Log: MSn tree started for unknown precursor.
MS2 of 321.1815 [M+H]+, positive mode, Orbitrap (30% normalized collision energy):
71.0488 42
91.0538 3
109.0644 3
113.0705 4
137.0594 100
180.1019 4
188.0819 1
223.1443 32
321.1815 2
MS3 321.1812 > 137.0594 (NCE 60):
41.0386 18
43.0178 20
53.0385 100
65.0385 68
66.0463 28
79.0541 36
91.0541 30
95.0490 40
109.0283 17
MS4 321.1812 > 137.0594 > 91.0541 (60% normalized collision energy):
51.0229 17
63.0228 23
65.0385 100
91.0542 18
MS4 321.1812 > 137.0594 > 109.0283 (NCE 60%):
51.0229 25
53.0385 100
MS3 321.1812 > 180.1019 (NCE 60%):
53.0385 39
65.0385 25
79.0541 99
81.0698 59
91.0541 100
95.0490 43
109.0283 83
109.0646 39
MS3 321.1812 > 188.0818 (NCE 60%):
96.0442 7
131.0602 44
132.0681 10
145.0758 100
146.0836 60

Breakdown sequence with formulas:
C17H25N2O4+ -(C9H16N2O2)-> C8H9O2+ -(CH2O2)-> C7H7+
C17H25N2O4+ -(C9H16N2O2)-> C8H9O2+ -(C2H4)-> C6H5O2+
C17H25N2O4+ -(C7H11NO2)-> C10H14NO2+
C17H25N2O4+ -(C5H13N2O2)-> C12H12O2+
Q: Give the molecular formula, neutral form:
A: C17H24N2O4
Q: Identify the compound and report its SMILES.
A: CC(C)c1ccoc1C(=O)N1CCN(C(=O)C2CCCO2)CC1
